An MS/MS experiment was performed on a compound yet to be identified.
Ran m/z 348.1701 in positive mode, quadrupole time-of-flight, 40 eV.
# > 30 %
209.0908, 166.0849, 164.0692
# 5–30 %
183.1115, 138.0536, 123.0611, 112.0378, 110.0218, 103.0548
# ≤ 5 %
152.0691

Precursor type [M+H]+; M(neutral) = 348.1701 - 1.0073 = 347.1628 Da.
48 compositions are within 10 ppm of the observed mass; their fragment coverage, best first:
C16H21F4N3O +2.2 ppm, 100%
C11H19F2N9O2 -0.4 ppm, 95%
C14H18FN9O +2.8 ppm, 95%
C11H22FN9OS -6.9 ppm, 95%
C12H23FN7O2P -1.9 ppm, 90%
best_formula=C16H21F4N3O ppm_error=+2.2 rdbe=6
Identify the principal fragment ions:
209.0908 C8H12F3N2O+, loss of C8H10FN
183.1115 C7H14F3N2+, loss of C9H8FNO
166.0849 C7H11F3N+, loss of C9H11FN2O
164.0692 C7H9F3N+, loss of C9H13FN2O
138.0536 C5H7F3N+, loss of C11H15FN2O
112.0378 C3H5F3N+, loss of C13H17FN2O
110.0218 C3H3F3N+, loss of C13H19FN2O
Substructures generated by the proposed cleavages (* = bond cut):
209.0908 *C(=O)NCC1CCN(CC(F)(F)F)C1
183.1115 *NCC1CCN(CC(F)(F)F)C1
166.0849 *CC1CCN(CC(F)(F)F)C1
164.0692 *CC1CCN(CC(F)(F)F)C1
The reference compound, CC(NC(=O)NCC1CCN(CC(F)(F)F)C1)c1cccc(F)c1, has the formula C16H21F4N3O.
